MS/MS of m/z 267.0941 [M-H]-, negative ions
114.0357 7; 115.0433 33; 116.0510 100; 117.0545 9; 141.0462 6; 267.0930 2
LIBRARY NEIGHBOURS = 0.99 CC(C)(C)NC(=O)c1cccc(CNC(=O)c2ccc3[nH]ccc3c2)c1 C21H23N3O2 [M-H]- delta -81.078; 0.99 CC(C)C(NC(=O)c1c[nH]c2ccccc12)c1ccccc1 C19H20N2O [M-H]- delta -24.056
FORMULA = C16H13FN2O
FRAGMENTS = 141.0462 C9H5N2-; 116.0510 C8H6N-
SMILES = O=C(NCc1ccc(F)cc1)c1ccc2cc[nH]c2c1
INSTRUMENT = Bruker timsTOF Pro 2
COLLISION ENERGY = 40 eV
CCS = 167.3
